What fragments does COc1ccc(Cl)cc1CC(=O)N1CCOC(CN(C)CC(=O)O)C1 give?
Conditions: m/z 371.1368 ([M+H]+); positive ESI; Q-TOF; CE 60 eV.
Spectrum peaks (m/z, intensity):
125.016[100], 155.026[27], 89.039[11], 127.031[9], 74.061[7]
91.055[7], 100.076[7], 99.000[6], 102.055[6], 128.071[4]
82.065[2]
